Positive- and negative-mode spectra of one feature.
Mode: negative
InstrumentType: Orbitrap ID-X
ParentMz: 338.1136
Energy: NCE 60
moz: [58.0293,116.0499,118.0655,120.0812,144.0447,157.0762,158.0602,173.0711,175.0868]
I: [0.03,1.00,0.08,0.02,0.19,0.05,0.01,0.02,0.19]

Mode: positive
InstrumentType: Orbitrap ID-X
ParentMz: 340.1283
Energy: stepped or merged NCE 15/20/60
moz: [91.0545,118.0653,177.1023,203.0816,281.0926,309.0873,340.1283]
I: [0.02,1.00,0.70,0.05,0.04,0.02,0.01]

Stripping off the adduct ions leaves 339.1209 from 338.1136 as [M-H]-, 339.1210 from 340.1283 as [M+H]+.
{"formula": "C18H17N3O4", "fragments": "from the [M-H]- precursor, 175.0868 C10H11N2O-; 157.0762 C10H9N2-; 144.0447 C9H6NO-; 118.0655 C8H8N-; 116.0499 C8H6N-", "smiles": "CNC(=O)C1Cc2ccccc2N1C(=O)Nc1ccc2c(c1)OCO2"}
